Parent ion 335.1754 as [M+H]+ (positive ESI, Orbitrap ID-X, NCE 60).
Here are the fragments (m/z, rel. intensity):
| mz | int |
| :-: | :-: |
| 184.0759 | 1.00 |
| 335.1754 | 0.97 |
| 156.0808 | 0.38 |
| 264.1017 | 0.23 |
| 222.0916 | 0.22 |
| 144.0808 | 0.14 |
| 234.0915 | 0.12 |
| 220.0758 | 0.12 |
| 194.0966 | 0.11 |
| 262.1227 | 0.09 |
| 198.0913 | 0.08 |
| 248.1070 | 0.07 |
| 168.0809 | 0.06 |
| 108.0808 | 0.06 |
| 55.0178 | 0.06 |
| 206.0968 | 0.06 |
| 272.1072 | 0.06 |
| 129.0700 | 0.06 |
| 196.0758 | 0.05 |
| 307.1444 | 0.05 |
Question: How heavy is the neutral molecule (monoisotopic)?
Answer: 334.1681
Question: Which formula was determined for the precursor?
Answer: C21H23N2O2+
Question: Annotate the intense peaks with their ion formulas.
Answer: 264.1017 C17H14NO2+, 262.1227 C18H16NO+, 248.1070 C17H14NO+, 222.0916 C15H12NO+, 198.0913 C13H12NO+
Question: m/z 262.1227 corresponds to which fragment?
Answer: C18H16NO+
Question: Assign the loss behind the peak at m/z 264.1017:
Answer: C4H9N
Question: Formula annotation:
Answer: C21H22N2O2
Question: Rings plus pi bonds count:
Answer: 12
Question: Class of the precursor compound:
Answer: Strychnos alkaloids
Question: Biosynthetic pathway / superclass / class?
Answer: Alkaloids > Tryptophan alkaloids > Strychnos type
Question: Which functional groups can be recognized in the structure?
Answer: lactam, tertiary amine, benzene ring, pyrrolidine
Question: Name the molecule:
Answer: strychnine
Question: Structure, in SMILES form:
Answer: O=C1CC2OCC=C3CN4CCC56c7ccccc7N1C5C2C3CC46
Question: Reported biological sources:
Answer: Strychnos nux-vomica, Strychnos icaja, Strychnos lucida, among others
